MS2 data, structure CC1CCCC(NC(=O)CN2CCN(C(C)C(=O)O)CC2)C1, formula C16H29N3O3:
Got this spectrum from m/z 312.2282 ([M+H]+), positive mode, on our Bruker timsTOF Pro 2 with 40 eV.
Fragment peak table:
# abundant, above 30% of base peak
98.084 / 171.114
# less abundant, 5-30%
84.081 / 125.108 / 127.124 / 266.223
# low abundance, below 5%
70.066 / 83.061 / 97.077 / 112.100 / 128.072
CCS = 184.0
